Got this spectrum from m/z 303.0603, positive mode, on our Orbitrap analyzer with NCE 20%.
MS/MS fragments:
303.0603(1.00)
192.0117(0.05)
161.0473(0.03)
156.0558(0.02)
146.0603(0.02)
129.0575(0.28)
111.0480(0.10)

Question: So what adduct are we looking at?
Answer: [M+H]+
Question: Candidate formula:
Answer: C15H11FN2O2S
Question: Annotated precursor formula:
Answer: C15H12FN2O2S+
Question: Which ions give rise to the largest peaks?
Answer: 192.0117 C9H6NO2S+, 129.0575 C9H7N+
Question: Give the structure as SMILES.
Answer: O=S(=O)(Nc1cccc(F)c1)c1ccc2ncccc2c1
